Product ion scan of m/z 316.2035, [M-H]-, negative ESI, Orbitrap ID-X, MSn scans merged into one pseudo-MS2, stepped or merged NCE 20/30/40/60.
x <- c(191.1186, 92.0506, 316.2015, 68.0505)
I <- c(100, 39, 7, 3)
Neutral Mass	317.2103
Formula	C18H27N3O2
Groups	amide, urea, benzene ring
Smiles	CCCCNC(=O)c1cccc(NC(=O)NC2CCCCC2)c1
Name	N-butyl-3-{[(cyclohexylamino)carbonyl]amino}benzamide
